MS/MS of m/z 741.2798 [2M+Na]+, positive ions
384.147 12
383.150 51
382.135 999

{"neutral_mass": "359.1445", "formula": "C19H19F2N3O2", "instrument": "Bruker timsTOF Pro 2", "collision_energy": "20 eV", "ccs": "253.2"}
